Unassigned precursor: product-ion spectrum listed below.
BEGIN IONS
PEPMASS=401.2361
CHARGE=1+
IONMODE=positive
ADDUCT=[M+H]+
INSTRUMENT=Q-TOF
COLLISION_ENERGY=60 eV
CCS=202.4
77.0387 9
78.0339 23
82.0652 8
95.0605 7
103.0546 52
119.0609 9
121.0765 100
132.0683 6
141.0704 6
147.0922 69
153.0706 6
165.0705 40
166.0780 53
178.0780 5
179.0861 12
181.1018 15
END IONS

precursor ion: C25H29N4O+
diagnostic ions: 77.0387 = phenyl
formula: C25H28N4O
rdbe: 14
smiles: c1ccc(C(Cc2ccccc2)NC(=O)CN2CCN(c3ccccn3)CC2)cc1
name: N-(1,2-diphenylethyl)-2-[4-(pyridin-2-yl)piperazin-1-yl]acetamide
